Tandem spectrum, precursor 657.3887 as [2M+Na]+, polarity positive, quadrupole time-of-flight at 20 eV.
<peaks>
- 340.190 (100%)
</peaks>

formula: C19H27NO3
